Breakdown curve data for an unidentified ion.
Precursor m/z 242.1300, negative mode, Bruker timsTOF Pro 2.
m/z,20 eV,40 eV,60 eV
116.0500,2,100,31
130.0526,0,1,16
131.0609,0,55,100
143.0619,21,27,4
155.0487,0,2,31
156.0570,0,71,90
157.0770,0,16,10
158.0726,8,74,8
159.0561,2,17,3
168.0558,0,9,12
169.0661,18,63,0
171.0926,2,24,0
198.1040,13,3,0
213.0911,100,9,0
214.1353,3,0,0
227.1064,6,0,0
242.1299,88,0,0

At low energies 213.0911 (C12H11N3O-) dominates the spectrum; 131.0609 (C8H7N2-) does so at high energies.
Question: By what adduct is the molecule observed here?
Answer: [M-H]-
Question: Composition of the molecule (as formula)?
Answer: C14H17N3O
Question: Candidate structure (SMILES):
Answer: Cc1ccc2ncnc(NC3(C(C)O)CC3)c2c1
